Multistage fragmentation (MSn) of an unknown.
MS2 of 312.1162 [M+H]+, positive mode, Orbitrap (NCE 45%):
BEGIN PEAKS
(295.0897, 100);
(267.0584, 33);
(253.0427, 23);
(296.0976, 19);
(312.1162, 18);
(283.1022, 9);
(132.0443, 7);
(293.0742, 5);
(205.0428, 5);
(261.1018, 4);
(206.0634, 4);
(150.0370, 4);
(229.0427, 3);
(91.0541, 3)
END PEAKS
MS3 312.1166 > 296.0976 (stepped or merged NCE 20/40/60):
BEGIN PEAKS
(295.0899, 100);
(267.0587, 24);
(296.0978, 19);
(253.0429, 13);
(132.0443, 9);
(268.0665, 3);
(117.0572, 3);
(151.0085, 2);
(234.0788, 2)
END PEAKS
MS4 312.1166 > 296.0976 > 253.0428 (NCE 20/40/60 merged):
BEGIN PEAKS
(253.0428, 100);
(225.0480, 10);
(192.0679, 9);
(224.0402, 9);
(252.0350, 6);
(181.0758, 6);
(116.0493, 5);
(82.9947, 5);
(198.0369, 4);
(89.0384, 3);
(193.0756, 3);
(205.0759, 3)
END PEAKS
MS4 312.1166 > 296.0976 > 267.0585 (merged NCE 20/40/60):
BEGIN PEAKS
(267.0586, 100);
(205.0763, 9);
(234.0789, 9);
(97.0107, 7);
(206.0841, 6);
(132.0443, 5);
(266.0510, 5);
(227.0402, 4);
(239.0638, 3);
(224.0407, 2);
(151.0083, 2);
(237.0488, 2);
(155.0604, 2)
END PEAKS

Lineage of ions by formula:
C17H18N3OS+ -(H2N)-> C17H16N2OS+ -(C3H7)-> C14H9N2OS+
C17H18N3OS+ -(H2N)-> C17H16N2OS+ -(C2H5)-> C15H11N2OS+
{"formula": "C17H17N3OS", "smiles": "Nn1c(Cc2ccccc2)nc2sc3c(c2c1=O)CCCC3"}
